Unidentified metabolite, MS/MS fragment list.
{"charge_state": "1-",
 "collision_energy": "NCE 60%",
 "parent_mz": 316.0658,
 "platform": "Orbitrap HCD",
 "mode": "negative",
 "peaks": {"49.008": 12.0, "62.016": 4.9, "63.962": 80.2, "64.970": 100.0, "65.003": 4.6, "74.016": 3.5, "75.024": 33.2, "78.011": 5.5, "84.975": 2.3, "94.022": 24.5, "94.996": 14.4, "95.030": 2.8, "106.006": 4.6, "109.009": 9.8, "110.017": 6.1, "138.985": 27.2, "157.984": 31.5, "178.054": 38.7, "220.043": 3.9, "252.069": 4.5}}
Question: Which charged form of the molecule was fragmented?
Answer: [M-H]-
Question: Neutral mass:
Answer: 317.0733
Question: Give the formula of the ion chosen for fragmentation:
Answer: C13H15FNO5S-
Question: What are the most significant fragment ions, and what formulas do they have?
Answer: 178.054 C6H12NO3S-; 138.985 C6H3O2S-; 110.017 C6H3FO-; 109.009 C6H2FO-; 94.022 C6H3F-; 75.024 C6H3-; 64.970 HO2S-; 63.962 O2S-
Question: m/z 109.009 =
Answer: C6H2FO-
Question: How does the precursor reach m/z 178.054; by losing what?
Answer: C7H3FO2
Question: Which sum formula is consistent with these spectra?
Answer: C13H16FNO5S
Question: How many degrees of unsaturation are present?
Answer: 6
Question: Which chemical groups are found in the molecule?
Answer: carboxylic acid; methoxy; sulfonamide; benzene ring; piperidine; aryl fluoride
Question: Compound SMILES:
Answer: COC1CCN(S(=O)(=O)c2ccc(C(=O)O)cc2F)CC1
